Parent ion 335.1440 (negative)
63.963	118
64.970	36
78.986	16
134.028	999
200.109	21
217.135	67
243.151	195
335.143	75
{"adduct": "[M-H]-", "candidate_formulas": "C17H24N2O3S (+1.5 ppm), C10H18F6N6 (+4.6 ppm), C19H25ClO3 (+6.1 ppm), C19H22F2O3 (-7.2 ppm); 51 CHNOPSFCl formulas within 10 ppm", "formula": "C17H24N2O3S", "smiles": "CC(NC(=O)N1CCS(=O)(=O)CC1)c1ccc2c(c1)CCCC2", "instrument": "Bruker timsTOF Pro 2", "collision_energy": "stepped 20/40/60 eV", "ccs": "185.5"}
